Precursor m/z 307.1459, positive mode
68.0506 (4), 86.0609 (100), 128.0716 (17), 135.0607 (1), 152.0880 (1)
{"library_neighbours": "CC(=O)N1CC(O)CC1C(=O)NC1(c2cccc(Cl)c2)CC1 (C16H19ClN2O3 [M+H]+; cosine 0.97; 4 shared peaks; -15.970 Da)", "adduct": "[M+H]+", "formula": "C16H19FN2O3", "fragments": "128.0716 C6H10NO2+, 86.0609 C4H8NO+, 68.0506 C4H6N+", "rdbe": "8", "smiles": "CC(=O)N1CC(O)CC1C(=O)NC1(c2ccccc2F)CC1", "instrument": "Bruker timsTOF Pro 2", "collision_energy": "40 eV", "ccs": "166.9"}
